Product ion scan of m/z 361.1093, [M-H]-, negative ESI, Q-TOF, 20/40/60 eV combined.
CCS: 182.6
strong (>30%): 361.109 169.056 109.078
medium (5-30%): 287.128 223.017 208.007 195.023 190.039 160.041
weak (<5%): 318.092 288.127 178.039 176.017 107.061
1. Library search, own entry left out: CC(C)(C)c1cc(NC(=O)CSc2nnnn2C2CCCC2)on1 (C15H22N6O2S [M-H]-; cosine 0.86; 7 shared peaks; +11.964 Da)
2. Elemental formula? C15H18N6O3S
3. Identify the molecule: 2-[(1-cyclopentyl-1H-1,2,3,4-tetrazol-5-yl)sulfanyl]-N-(4-methyl-3-nitrophenyl)acetamide
4. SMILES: Cc1ccc(NC(=O)CSc2nnnn2C2CCCC2)cc1[N+](=O)[O-]
